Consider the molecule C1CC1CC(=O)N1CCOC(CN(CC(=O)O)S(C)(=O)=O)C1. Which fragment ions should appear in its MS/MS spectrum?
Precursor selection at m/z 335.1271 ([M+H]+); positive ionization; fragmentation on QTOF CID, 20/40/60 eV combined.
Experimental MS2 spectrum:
+++ [above 30% of base peak]: 207.080	253.086	335.128. ++ [5-30%]: 100.076	122.028. + [below 5%]: 98.061	166.017	211.145.
Ion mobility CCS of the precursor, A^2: 168.5
